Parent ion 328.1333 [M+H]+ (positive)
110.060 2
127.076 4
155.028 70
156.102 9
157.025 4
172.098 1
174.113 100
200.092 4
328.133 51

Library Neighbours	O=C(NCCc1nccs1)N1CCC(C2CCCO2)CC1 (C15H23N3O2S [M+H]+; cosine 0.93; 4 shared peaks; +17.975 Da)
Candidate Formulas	C14H21N3O4S (+2.3 ppm), C16H19F2NO4 (-6.7 ppm), C14H22ClN5S (-7.4 ppm); 49 CHNOPSFCl formulas within 10 ppm
Formula	C14H21N3O4S
Fragments	200.092 C9H14NO4+, 174.113 C8H16NO3+, 156.102 C8H14NO2+, 155.028 C6H7N2OS+, 127.076 C7H11O2+
Smiles	CCOC(=O)C1(O)CCN(C(=O)Nc2nc(C)c(C)s2)CC1
Instrument	Bruker timsTOF Pro 2
Collision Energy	20 eV
Ccs	182.2
